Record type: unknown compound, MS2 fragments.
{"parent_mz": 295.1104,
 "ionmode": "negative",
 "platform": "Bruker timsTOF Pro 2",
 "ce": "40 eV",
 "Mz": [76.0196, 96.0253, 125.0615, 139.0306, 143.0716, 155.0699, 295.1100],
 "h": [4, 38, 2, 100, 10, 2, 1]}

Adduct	[M-H]-
Neutral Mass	296.1172
Formula	C14H17FN2O4
Rdbe	7
Smiles	C1CC(C(CNC(=O)c2cncc(F)c2)C(=O)O)CCO1
